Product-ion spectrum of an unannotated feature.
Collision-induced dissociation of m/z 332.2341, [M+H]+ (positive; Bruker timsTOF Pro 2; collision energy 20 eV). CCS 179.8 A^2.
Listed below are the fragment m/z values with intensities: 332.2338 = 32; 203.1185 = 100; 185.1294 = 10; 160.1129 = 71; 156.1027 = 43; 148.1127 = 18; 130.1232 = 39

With [M+H]+ as the ion type, we get M = 332.2341 - 1.0073 = 331.2268.
Neutral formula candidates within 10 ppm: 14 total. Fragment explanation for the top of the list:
C16H30FN3O3 -0.9 ppm, 33%
C19H29N3O2 +2.6 ppm, 100%
C9H27F2N9O2 +3.8 ppm, 56%
C16H33N3O2S -7.6 ppm, 33%
Looks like C19H29N3O2 is the answer: fragments fit, +2.6 ppm, RDBE 7.
Assign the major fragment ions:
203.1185 C12H15N2O+, loss of C7H15NO
185.1294 C9H17N2O2+, loss of C10H13N
160.1129 C11H14N+, loss of C8H16N2O2
156.1027 C8H14NO2+, loss of C11H16N2
148.1127 C10H14N+, loss of C9H16N2O2
130.1232 C7H16NO+, loss of C12H14N2O
Observed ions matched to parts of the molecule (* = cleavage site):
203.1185 *C(=O)NCc1ccccc1N1CCCC1
185.1294 *CNC(=O)N(CC)CC1CCCO1
160.1129 *Cc1ccccc1N1CCCC1
156.1027 *C(=O)N(CC)CC1CCCO1
Record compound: 3-ethyl-3-[(oxolan-2-yl)methyl]-1-{[2-(pyrrolidin-1-yl)phenyl]methyl}urea [C19H29N3O2] CCN(CC1CCCO1)C(=O)NCc1ccccc1N1CCCC1
